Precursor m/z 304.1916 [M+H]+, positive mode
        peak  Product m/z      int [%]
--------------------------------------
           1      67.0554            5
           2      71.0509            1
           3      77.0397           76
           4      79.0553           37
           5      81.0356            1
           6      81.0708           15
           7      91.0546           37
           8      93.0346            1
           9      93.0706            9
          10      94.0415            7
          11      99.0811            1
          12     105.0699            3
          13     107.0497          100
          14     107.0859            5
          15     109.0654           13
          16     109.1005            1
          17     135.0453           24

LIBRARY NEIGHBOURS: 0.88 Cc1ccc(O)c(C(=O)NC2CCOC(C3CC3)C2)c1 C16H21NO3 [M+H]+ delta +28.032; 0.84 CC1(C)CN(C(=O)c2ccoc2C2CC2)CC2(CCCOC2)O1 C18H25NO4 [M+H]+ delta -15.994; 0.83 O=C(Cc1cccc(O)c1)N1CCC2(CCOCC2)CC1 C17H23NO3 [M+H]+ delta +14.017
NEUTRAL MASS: 303.1834
FORMULA: C18H25NO3
FRAGMENTS: 135.0453 C8H7O2+, 107.0497 C7H7O+, 91.0546 C7H7+, 79.0553 C6H7+, 77.0397 C6H5+
DIAGNOSTIC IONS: 77.0397 = phenyl
SMILES: N(C(=O)c1cc(O)ccc1C)C1CCOC2(CCCCC2)C1
NAME: 5-hydroxy-2-methyl-N-{1-oxaspiro[5.5]undecan-4-yl}benzamide
INSTRUMENT: Bruker timsTOF Pro 2
COLLISION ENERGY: 60 eV
CCS: 173.9
